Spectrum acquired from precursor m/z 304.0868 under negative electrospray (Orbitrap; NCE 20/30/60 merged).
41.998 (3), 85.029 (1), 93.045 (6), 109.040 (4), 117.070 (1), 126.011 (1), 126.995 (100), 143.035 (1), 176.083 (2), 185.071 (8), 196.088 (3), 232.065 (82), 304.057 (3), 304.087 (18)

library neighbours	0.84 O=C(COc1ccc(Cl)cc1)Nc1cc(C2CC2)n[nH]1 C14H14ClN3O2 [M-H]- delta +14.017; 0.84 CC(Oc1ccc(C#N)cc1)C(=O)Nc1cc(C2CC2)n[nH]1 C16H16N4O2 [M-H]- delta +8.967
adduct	[M-H]-
candidate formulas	C10H19ClF3N3S (+0.1 ppm), C13H15N5O2S (-1.9 ppm), C8H15F4N5OS (+2.4 ppm), C15H16ClN3O2 (+3.2 ppm); 22 CHNOPSFCl formulas within 5 ppm
formula	C15H16ClN3O2
precursor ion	C15H15ClN3O2-
fragments	232.065 C12H11ClN3-; 126.995 C6H4ClO-; 93.045 C5H5N2-
groups	amide, benzene ring, pyrimidine, aryl chloride
smiles	Cc1cc(CNC(=O)C(C)Oc2cccc(Cl)c2)ncn1
